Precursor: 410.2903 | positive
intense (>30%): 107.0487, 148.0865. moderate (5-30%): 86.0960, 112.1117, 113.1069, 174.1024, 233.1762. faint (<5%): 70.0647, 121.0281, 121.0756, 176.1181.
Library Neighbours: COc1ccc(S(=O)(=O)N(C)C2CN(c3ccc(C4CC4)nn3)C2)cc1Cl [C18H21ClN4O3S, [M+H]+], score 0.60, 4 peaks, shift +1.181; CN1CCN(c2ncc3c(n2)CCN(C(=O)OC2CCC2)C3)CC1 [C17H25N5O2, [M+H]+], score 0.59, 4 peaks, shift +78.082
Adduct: [M+H]+
Neutral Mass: 409.2842
Formula: C24H35N5O
Diagnostic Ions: 107.0487 = hydroxybenzyl
Name: 1-(6-{[4-(PROPAN-2-YLOXY)PHENYL]METHYL}-5H,6H,7H,8H-PYRIDO[4,3-D]PYRIMIDIN-2-YL)-4-PROPYLPIPERAZINE
Smiles: CCCN1CCN(c2ncc3c(n2)CCN(Cc2ccc(OC(C)C)cc2)C3)CC1
Instrument: Orbitrap ID-X
Collision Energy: 60% (normalized)
